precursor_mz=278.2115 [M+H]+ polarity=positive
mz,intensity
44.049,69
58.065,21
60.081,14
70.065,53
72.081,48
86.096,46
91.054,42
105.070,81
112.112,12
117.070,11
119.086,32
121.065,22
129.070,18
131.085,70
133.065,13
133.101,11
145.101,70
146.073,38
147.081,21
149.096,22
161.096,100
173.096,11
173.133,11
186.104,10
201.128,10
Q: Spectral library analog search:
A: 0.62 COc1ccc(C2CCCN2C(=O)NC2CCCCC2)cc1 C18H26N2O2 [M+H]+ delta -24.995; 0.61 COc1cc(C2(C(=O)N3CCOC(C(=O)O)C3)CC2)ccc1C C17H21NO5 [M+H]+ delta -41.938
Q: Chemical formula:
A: C17H27NO2
Q: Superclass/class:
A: Benzenoids > Indanes
Q: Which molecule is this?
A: Zenidolol
Q: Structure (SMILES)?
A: N(C(C)C)C(C)C(O)COc1ccc(C)c2c1CCC2
Q: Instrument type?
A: Orbitrap ID-X
Q: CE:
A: 60% (normalized)
